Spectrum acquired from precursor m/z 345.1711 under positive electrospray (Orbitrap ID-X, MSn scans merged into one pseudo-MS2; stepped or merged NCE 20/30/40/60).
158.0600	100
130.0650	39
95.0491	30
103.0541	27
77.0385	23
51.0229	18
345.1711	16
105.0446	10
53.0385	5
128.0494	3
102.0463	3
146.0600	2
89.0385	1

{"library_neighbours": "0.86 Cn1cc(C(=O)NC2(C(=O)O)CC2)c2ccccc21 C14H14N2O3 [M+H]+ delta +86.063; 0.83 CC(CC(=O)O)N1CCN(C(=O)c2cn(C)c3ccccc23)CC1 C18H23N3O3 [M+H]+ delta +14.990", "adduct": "[M+H]+", "formula": "C21H20N4O", "precursor_ion": "C21H21N4O+", "smiles": "Cn1cc(C(=O)N2CCCC2c2nc3ccccc3[nH]2)c2ccccc21"}
